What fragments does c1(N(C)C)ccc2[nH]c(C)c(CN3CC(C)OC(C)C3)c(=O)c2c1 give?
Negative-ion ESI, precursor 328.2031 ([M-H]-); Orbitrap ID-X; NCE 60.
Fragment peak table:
strong (>30%): 199.0867 [C12H11N2O-] 214.1102 [C13H14N2O-]
medium (5-30%): 198.0789 [C12H10N2O-] 200.0945 [C12H12N2O-] 213.1023 [C13H13N2O-] 312.1709 [C18H22N3O2-] 313.1786 [C18H23N3O2-]
